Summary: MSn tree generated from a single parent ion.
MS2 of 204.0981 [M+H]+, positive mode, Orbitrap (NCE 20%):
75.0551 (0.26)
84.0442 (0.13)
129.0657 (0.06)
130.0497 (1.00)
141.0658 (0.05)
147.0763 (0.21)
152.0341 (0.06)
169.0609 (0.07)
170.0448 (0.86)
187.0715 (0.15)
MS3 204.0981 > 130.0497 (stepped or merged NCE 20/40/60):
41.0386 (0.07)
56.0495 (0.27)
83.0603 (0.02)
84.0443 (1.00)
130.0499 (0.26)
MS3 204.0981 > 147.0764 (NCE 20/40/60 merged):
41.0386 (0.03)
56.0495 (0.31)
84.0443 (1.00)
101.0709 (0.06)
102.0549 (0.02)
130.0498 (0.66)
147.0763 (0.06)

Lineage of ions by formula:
C7H14N3O4+ -(C2H6N2O)-> C5H8NO3+
C7H14N3O4+ -(C2H3NO)-> C5H11N2O3+
From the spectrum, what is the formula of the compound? C7H13N3O4
Top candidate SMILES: NCC(=O)NC(CCC(N)=O)C(=O)O
Proposed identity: Glycyl-l-glutamine
